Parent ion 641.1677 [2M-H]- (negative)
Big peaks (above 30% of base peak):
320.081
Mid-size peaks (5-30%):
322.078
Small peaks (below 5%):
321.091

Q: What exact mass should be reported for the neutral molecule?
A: 321.0880
Q: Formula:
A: C15H16ClN3O3
Q: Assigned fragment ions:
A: 320.081 C15H15ClN3O3-
Q: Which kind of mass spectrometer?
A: Bruker timsTOF Pro 2
Q: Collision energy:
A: 20 eV
Q: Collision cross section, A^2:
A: 236.6
